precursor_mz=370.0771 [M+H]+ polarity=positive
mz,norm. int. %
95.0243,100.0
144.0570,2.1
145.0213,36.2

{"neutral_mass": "369.0692", "candidate_formulas": "C8H16Cl2F3N7O2 (+1.0 ppm), C16H14ClF2N3O3 (+1.8 ppm), C13H18Cl2F5NO (+3.4 ppm), C10H15F4NO9 (+4.1 ppm); 138 CHNOPSFCl formulas within 10 ppm", "formula": "C16H14ClF2N3O3", "fragments": "95.0243 C4H3N2O+", "smiles": "O=C(O)C1CN(C(=O)c2cnn(C(F)F)c2)CC1c1ccc(Cl)cc1", "instrument": "Bruker timsTOF Pro 2", "collision_energy": "60 eV", "ccs": "186.0"}
